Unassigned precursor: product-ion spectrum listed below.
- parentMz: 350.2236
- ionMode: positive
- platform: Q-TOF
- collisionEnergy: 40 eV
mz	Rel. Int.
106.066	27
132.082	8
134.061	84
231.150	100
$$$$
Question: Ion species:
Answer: [M+H]+
Question: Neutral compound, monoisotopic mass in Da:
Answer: 349.2154
Question: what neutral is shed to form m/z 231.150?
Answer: C8H9N
Question: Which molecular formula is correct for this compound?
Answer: C22H27N3O
Question: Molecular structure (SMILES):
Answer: c1ccc2c(c1)CCN2CC1CCN(Cc2ccc(C(N)=O)cc2)CC1
